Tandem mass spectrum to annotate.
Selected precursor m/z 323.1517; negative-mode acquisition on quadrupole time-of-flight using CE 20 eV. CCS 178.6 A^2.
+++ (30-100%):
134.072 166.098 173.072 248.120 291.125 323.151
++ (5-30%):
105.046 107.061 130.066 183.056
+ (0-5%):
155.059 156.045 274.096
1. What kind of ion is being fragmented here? [M-H]-
2. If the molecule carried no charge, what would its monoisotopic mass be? 324.1586
3. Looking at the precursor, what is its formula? C18H19N4O2-
4. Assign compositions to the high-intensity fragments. 291.125 C17H15N4O-, 248.120 C16H14N3-, 183.056 C11H7N2O-, 173.072 C10H9N2O-, 166.098 C8H12N3O-, 134.072 C7H8N3-, 130.066 C9H8N-, 107.061 C6H7N2-
5. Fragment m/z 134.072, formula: C7H8N3-
6. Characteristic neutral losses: CH4O (methanol) to 291.125
7. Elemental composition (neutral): C18H20N4O2
8. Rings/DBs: 11
9. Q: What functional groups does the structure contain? amide, methoxy, nitrile, benzene ring, pyrrolidine, imidazole
10. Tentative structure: COC1CC(c2ncc[nH]2)N(C(=O)CCc2ccc(C#N)cc2)C1
11. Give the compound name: 4-{3-[(2S,4R)-2-(1H-imidazol-2-yl)-4-methoxypyrrolidin-1-yl]-3-oxopropyl}benzonitrile
